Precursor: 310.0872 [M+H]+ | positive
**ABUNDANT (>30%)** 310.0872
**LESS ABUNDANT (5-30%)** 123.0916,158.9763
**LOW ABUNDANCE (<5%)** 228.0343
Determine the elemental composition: C15H17Cl2N3. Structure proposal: c1(C)nccn1CC1CN(Cc2ccc(Cl)cc2Cl)C1. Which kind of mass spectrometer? Orbitrap ID-X. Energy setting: NCE 20%.
